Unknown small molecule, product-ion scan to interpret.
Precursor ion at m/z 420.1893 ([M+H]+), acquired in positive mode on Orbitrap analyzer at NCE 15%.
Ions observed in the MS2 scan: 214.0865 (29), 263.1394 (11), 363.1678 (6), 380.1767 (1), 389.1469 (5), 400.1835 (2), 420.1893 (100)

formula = C22H24F3N3O2
groups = amide, urea, benzene ring, piperidine, trifluoromethyl
smiles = CNC(=O)N1CCCC(c2cccc(C(=O)NCc3ccc(C(F)(F)F)cc3)c2)C1
name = N-METHYL-3-[3-({[4-(TRIFLUOROMETHYL)PHENYL]METHYL}CARBAMOYL)PHENYL]PIPERIDINE-1-CARBOXAMIDE
